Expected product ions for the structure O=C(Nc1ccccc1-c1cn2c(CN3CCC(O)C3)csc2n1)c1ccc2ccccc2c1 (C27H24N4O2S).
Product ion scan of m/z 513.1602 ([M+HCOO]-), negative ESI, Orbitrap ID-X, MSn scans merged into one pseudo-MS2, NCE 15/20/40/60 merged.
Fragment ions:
467.1532 (100), 343.0770 (26), 271.0868 (3), 216.0230 (3), 188.0281 (13), 161.0176 (15), 57.9753 (24), 44.9977 (3)
